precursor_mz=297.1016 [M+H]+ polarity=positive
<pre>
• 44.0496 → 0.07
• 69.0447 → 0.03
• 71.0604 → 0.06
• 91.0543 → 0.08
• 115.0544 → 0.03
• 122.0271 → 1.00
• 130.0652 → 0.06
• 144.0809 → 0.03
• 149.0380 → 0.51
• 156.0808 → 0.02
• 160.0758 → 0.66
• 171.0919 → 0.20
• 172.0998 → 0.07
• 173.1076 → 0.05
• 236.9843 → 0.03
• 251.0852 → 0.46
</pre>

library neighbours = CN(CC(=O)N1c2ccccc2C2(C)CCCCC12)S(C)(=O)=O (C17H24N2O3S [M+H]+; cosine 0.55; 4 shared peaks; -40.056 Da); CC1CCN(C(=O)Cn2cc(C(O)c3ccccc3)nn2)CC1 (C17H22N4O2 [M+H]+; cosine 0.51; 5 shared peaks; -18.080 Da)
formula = C12H16N4O3S
diagnostic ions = 91.0543 = benzyl/tropylium
groups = alcohol, sulfonamide, benzene ring
smiles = CS(=O)(=O)NCCn1cc(C(O)c2ccccc2)nn1
instrument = Orbitrap ID-X
collision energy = NCE 20
